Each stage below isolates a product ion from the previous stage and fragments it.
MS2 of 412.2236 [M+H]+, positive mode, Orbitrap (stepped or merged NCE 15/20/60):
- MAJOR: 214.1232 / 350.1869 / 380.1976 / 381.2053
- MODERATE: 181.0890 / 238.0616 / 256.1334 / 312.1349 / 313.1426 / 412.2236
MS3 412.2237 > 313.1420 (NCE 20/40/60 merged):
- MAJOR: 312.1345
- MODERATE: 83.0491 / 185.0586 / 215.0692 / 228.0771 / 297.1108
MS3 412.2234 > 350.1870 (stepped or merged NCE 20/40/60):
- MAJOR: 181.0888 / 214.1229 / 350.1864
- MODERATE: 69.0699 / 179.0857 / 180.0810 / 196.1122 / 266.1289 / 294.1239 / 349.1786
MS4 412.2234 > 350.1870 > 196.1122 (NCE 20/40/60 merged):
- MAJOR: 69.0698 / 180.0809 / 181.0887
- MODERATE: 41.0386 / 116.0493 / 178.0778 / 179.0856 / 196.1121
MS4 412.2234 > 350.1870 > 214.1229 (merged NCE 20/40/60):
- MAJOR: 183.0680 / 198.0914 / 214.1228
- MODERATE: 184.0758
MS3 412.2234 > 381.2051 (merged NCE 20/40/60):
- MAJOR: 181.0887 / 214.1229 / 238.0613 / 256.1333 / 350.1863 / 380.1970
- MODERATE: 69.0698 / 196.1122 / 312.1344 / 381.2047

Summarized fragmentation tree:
C23H30N3O4+ -(C2H6O2)-> C21H24N3O2+ -(C7H10N2O2)-> C14H14N+
C23H30N3O4+ -(C2H6O2)-> C21H24N3O2+ -(C7H8N2O)-> C14H16NO+
C23H30N3O4+ -(CH3O)-> C22H27N3O3+
Question: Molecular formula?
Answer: C23H29N3O4
Question: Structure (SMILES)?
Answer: C123NC(=O)C(C(C)C)N1C(=O)C(OC)=CC2(C(C)(C)C=C)c1ccccc1N3OC
